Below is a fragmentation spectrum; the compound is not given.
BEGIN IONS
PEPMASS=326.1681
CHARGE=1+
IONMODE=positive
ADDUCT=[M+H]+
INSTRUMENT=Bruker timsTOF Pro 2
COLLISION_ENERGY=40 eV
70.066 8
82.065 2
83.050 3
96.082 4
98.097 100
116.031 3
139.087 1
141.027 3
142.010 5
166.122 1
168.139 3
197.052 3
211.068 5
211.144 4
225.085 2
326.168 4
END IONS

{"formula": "C16H21F2N3O2", "name": "3,5-difluoro-N-{1-[(oxolan-3-yl)methyl]piperidin-4-yl}pyridine-2-carboxamide", "smiles": "O=C(NC1CCN(CC2CCOC2)CC1)c1ncc(F)cc1F"}
